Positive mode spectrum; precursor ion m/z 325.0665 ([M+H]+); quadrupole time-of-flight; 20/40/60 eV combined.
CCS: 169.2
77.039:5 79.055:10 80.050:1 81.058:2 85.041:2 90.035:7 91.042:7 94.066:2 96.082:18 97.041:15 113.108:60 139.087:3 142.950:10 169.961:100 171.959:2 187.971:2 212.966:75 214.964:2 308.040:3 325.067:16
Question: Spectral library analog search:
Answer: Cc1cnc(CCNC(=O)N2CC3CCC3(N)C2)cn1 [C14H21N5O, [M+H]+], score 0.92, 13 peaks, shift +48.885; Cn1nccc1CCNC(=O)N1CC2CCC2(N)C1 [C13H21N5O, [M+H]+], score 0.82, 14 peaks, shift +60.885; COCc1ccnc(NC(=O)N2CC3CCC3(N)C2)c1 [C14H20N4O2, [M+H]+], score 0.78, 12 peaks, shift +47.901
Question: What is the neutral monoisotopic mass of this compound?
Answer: 324.0586
Question: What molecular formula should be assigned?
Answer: C13H17BrN4O
Question: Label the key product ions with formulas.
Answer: 212.966 C7H6BrN2O+, 169.961 C6H5BrN+, 113.108 C6H13N2+
Question: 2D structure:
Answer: NC12CCC1CN(C(=O)NCc1ccc(Br)cn1)C2
Question: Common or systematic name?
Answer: rac-(1R,5S)-1-amino-N-[(5-bromopyridin-2-yl)methyl]-3-azabicyclo[3.2.0]heptane-3-carboxamide
